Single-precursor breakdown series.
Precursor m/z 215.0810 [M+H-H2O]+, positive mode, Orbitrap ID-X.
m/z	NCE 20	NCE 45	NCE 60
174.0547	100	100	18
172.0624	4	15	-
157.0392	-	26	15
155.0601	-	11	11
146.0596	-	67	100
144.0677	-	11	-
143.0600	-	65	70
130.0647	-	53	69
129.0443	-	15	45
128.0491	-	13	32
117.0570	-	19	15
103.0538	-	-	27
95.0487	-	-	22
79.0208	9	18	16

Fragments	172.0624 C10H8N2O+; 157.0392 C9H5N2O+; 155.0601 C10H7N2+; 144.0677 C9H8N2+; 143.0600 C9H7N2+; 103.0538 C8H7+
Formula	C12H12N2O3
Smiles	c1cc(C(=O)O)nn1-c1cc(C)ccc1OC
